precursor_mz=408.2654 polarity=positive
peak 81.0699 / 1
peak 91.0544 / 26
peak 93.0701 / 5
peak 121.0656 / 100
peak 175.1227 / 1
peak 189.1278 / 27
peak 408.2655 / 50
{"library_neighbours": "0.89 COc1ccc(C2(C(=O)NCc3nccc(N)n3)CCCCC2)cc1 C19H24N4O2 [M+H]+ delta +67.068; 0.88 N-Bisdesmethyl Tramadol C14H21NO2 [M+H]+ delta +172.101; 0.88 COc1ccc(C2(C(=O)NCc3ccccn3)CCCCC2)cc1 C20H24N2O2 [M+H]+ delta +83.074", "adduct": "[M+H]+", "neutral_mass": "407.2573", "formula": "C25H33N3O2", "smiles": "COc1ccccc1C1(C(=O)NC2CCN(Cc3ccncc3)CC2)CCCCC1", "instrument": "Bruker timsTOF Pro 2", "collision_energy": "stepped 20/40/60 eV", "ccs": "197.7"}
